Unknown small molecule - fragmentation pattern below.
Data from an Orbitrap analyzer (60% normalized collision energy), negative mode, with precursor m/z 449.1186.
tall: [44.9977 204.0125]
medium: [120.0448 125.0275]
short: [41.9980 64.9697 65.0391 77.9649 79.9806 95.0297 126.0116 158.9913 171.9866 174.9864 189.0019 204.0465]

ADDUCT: [M+HCOO]-
FORMULA: C20H21FN2O4S
RDBE: 11
GROUPS: amide; methoxy; sulfonamide; benzene ring; piperidine; pyrrolidine; aryl fluoride
SMILES: COc1ccc(F)cc1S(=O)(=O)N1CC2CC(NC(=O)c3ccccc3)C1C2
